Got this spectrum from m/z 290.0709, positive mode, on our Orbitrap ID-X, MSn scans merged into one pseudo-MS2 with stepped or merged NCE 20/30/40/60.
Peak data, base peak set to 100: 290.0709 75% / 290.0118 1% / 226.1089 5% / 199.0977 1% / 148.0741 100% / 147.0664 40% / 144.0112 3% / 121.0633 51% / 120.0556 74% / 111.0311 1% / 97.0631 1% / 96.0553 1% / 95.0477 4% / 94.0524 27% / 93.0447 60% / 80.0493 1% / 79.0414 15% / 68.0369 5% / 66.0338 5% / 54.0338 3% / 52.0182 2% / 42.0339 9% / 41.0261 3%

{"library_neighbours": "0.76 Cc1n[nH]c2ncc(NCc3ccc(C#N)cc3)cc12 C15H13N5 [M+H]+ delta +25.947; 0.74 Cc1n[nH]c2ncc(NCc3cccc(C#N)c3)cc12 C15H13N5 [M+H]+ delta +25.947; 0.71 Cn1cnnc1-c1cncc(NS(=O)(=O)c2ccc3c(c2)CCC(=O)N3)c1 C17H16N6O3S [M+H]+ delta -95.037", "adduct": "[M+H]+", "neutral_mass": "289.0633", "formula": "C12H11N5O2S", "precursor_ion": "C12H12N5O2S+", "rdbe": "10", "groups": "sulfonamide, pyridine, pyrazole, pyrimidine", "smiles": "S(=O)(=O)(Nc1cnc2c(C)cnn2c1)c1cccnc1"}
